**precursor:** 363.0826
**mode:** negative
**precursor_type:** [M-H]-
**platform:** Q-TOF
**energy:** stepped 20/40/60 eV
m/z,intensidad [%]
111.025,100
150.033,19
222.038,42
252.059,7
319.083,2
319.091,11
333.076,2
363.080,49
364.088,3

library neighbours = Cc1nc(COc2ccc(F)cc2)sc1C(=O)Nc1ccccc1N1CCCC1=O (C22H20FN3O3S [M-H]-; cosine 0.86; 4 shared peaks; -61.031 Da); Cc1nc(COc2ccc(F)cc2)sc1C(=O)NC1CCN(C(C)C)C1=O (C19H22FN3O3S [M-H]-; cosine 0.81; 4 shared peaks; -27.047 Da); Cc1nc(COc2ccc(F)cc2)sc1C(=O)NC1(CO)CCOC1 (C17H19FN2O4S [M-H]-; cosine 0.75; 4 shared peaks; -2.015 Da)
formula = C17H17FN2O4S
groups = carboxylic acid, amide, benzene ring, pyrrolidine, thiazole, aryl fluoride
smiles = Cc1nc(COc2ccc(F)cc2)sc1C(=O)N1CCC(C(=O)O)C1
